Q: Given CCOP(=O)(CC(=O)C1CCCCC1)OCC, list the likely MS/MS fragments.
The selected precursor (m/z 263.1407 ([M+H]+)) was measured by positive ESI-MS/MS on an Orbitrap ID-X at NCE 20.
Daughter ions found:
peak_mz,Intensity,label
107.0855,42,C8H11+
163.0390,2,
189.0675,71,C8H14O3P+
207.0782,100,C8H16O4P+
217.0991,30,C10H18O3P+
235.1096,97,C10H20O4P+
245.1303,8,C12H22O3P+
263.1407,61,C12H24O4P+
